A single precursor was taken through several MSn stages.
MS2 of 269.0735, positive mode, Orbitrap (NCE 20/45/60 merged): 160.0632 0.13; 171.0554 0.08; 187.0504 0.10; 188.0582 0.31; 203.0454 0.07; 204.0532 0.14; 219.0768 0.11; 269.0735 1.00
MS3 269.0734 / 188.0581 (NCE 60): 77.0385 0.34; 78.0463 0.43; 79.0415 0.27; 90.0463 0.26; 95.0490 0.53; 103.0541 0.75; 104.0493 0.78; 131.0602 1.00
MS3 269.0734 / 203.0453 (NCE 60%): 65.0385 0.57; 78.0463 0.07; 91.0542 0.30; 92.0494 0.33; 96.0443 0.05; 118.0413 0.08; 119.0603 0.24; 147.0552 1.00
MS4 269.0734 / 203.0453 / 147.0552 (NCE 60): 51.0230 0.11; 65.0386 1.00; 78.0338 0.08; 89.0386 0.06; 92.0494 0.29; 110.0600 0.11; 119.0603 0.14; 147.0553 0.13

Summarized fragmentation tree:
C12H11F2N2O3+, minus C2H3F2O gives C10H8N2O2+
C12H11F2N2O3+, minus C2H4F2 gives C10H7N2O3+, minus C2O2 gives C8H7N2O+
adduct: [M+H]+
formula: C12H10F2N2O3
class: Pyridazines and derivatives
smiles: COc1cc(-c2ccc(=O)[nH]n2)ccc1OC(F)F
name: zardaverine
